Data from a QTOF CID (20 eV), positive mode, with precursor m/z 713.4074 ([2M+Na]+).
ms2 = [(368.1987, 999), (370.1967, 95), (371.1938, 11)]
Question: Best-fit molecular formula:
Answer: C16H31N3O3S
